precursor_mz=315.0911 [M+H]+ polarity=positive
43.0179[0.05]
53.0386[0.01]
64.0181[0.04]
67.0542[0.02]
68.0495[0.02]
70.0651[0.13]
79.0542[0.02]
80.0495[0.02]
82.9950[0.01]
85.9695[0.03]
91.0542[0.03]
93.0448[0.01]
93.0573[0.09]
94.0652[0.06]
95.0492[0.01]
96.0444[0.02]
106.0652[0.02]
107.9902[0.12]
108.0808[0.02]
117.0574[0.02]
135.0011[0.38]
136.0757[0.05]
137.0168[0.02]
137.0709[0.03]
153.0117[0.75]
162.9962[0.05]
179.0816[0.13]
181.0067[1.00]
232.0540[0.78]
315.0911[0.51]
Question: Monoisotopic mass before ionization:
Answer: 314.0837
Question: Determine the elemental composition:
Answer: C15H14N4O2S
Question: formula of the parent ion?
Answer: C15H15N4O2S+
Question: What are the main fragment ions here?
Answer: 232.0540 C11H10N3OS+, 179.0816 C9H11N2O2+, 162.9962 C7H3N2OS+, 136.0757 C8H10NO+, 135.0011 C6H3N2S+, 94.0652 C6H8N+, 93.0573 C6H7N+, 70.0651 C4H8N+
Question: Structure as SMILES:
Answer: Cc1cc(C2CCCN2C(=O)c2nc3cccnc3s2)no1
Question: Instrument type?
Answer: Orbitrap ID-X, MSn scans merged into one pseudo-MS2
Question: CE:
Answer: merged NCE 15/20/30/40/60
